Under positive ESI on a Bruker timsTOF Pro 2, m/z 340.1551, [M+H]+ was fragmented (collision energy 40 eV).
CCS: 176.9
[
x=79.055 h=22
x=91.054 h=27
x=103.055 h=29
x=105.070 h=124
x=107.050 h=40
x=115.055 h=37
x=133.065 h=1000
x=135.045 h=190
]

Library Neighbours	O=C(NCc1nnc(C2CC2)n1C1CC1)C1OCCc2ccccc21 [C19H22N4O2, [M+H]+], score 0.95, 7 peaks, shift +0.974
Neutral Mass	339.1471
Formula	C20H21NO4
Fragments	135.045 C8H7O2+; 133.065 C9H9O+; 115.055 C9H7+; 107.050 C7H7O+; 105.070 C8H9+
Diagnostic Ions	91.054 = benzyl/tropylium
Smiles	CN(Cc1ccc(C(=O)O)cc1)C(=O)CC1OCCc2ccccc21
